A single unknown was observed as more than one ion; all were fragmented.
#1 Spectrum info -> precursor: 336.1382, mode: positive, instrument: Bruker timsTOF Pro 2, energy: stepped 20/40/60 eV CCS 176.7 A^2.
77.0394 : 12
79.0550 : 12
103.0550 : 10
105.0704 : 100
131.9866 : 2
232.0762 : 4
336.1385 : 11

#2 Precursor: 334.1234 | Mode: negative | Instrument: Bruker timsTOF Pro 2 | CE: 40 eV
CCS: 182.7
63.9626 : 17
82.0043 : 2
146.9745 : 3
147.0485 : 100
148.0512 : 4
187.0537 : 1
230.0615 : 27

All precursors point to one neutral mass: 335.1309 from 336.1382 as [M+H]+; 335.1307 from 334.1234 as [M-H]-.
{"formula": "C16H21N3O3S", "fragments": "from the [M-H]- precursor, 147.0485 C6H11O2S-; 63.9626 O2S-", "smiles": "C(Cn1c(O)nnc1S(=O)(=O)CC1CCCC1)c1ccccc1"}
